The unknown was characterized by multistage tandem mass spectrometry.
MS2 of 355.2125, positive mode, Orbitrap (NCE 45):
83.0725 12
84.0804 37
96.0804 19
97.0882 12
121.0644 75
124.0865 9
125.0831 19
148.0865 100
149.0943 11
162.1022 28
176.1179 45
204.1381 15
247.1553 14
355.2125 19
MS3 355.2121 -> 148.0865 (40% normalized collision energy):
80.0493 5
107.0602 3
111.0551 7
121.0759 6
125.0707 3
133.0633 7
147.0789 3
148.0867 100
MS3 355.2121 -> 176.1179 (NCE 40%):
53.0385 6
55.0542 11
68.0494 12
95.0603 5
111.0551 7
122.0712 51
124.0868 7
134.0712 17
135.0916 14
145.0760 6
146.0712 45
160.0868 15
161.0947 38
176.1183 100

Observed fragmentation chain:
C20H27N4O2+ -(C12H17NO2)-> C8H10N3+
C20H27N4O2+ -(C10H13NO2)-> C10H14N3+
ADDUCT: [M+H]+
FORMULA: C20H26N4O2
SMILES: Cc1cnc(N(C)C2CCCN(C(=O)COc3ccccc3C)C2)nc1
